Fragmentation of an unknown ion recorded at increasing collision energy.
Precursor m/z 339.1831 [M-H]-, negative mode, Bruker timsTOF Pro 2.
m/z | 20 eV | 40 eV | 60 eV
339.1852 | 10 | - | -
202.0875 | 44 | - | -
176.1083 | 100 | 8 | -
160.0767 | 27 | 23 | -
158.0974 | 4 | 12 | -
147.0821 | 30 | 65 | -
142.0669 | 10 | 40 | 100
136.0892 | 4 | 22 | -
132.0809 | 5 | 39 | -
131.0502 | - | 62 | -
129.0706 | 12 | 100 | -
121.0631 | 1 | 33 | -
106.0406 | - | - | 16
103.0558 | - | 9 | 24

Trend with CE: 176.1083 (C11H14NO-) dominant early, 142.0669 (C10H8N-) dominant late.
{"formula": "C19H24N4O2", "smiles": "N(C(=O)NCC1(c2ccccc2)CC(O)C1)c1cn(C)nc1C1CC1"}
